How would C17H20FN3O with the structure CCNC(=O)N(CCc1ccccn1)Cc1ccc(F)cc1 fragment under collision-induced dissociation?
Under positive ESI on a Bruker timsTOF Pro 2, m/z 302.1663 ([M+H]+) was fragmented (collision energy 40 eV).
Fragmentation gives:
strong (>30%): 94.065 [C6H8N+] 109.045 [C7H6F+]
medium (5-30%): 106.065 [C7H8N+]
weak (<5%): 138.072 [C8H9FN+]
CCS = 169.8
